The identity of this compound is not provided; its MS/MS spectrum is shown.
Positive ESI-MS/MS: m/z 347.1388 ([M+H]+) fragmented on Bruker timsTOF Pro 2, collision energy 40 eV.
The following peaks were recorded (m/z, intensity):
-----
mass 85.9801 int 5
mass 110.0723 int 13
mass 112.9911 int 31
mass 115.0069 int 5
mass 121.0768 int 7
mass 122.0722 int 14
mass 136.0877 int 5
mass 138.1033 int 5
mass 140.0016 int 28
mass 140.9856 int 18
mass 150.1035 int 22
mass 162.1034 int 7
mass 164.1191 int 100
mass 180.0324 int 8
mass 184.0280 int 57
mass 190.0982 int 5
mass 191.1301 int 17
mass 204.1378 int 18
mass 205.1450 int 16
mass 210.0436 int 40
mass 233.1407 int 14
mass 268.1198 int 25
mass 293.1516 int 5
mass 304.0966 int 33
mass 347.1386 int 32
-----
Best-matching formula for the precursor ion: C16H20ClN6O+
The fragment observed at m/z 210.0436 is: C9H9ClN3O+
Which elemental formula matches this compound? C16H19ClN6O
Structure, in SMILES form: CC1(c2cc(N3CCN(C(=O)c4ncncc4Cl)CC3)[nH]n2)CC1
What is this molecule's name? 5-chloro-4-{4-[3-(1-methylcyclopropyl)-1H-pyrazol-5-yl]piperazine-1-carbonyl}pyrimidine
